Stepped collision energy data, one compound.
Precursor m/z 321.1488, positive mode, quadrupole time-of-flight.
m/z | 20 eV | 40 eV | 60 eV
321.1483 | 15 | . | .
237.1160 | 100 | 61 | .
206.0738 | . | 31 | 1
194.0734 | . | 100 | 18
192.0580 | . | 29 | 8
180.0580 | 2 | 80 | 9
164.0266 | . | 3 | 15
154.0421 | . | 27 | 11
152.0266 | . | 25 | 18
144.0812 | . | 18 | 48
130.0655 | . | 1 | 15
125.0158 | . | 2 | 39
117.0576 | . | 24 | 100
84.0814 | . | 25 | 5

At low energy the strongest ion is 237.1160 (C13H18ClN2+), but at high energy 117.0576 (C8H7N+) outgrows it.
{"adduct": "[M+H]+", "fragments": "237.1160 C13H18ClN2+; 206.0738 C12H13ClN+; 194.0734 C11H13ClN+; 192.0580 C11H11ClN+; 180.0580 C10H11ClN+; 164.0266 C9H7ClN+; 154.0421 C8H9ClN+; 152.0266 C8H7ClN+", "formula": "C16H21ClN4O", "smiles": "Cc1nnc(CN2CCCN(c3cccc(Cl)c3C)CC2)o1"}
